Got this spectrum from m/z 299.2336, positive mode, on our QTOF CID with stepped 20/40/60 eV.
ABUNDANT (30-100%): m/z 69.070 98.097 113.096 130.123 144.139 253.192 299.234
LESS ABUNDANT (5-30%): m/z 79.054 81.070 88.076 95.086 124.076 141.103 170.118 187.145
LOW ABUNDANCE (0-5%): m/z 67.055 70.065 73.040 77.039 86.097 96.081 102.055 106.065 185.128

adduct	[M+H]+
formula	C16H30N2O3
fragments	253.192 C14H25N2O2+; 144.139 C8H18NO+; 130.123 C7H16NO+
neutral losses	C2H6O (ethanol) to 253.192
smiles	CCOC1CC(CCNC(=O)NC2CC(C)OC(C)C2)C1
